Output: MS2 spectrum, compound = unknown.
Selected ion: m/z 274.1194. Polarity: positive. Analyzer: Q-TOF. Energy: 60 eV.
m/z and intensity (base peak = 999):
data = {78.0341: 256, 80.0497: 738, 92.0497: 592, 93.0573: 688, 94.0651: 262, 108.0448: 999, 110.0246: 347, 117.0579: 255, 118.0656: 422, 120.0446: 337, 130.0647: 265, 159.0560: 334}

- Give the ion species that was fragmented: [M+H]+
- If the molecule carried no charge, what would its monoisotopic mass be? 273.1113
- What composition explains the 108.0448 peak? C6H6NO+
- Top-ranked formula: C14H15N3O3
- How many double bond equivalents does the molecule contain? 9
- What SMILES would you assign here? C1COC(c2cccnc2)C1NC(=O)c1cc(C)on1
